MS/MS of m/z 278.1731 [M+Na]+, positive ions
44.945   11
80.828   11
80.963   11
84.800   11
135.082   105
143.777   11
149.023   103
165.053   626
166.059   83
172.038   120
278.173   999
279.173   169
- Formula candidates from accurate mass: C14H25NO3 (+1.7 ppm), C7H22FN7O2 (+7.8 ppm), C12H22FN5 (-8.0 ppm)
- Formula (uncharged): C14H25NO3
- Tentative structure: CC1CCC(C)N(C(=O)CC(C)(C)CC(=O)O)C1
- Instrument: Bruker timsTOF Pro 2
- CE: stepped 20/40/60 eV
- Collision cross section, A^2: 169.5
